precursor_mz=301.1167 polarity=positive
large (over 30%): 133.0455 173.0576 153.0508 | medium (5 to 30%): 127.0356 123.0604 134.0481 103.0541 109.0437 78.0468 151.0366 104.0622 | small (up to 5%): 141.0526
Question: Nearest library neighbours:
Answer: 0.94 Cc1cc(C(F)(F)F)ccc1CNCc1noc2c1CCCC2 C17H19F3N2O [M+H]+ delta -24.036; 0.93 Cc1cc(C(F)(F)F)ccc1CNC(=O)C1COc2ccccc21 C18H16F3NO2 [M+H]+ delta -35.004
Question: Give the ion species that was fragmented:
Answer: [M+H]+
Question: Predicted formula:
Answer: C14H15F3N2O2
Question: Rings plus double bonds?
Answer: 7
Question: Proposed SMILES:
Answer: Cc1cc(C(F)(F)F)ccc1CNC(=O)C1CNC(=O)C1
Question: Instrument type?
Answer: Bruker timsTOF Pro 2
Question: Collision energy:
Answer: 60 eV
Question: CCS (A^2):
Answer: 175.4
